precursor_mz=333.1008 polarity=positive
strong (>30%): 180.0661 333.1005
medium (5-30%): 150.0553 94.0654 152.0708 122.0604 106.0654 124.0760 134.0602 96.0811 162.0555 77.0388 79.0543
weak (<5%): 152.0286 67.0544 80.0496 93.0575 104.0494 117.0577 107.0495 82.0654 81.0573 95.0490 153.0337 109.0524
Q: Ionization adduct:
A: [M+H]+
Q: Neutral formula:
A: C17H17ClN2O3
Q: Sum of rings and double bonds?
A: 10
Q: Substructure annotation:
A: amide; benzene ring; aryl chloride
Q: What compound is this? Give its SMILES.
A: c1cc2c(cc1Cl)CCN2C(=O)c1coc(C2CCOCC2)n1
Q: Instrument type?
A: Bruker timsTOF Pro 2
Q: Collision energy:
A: stepped 20/40/60 eV
Q: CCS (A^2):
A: 180.4
